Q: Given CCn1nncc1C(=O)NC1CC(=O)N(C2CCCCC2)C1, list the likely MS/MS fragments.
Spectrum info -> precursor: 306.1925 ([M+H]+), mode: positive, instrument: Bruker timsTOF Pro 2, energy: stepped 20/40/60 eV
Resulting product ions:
peaks = [(83.086, 5, "C6H11+"), (84.045, 60, "C4H6NO+"), (127.051, 6, "C5H7N2O2+"), (141.078, 9, "C5H9N4O+"), (166.123, 70, "C10H16NO+"), (224.115, 78, "C9H14N5O2+"), (306.193, 100, "C15H24N5O2+")]
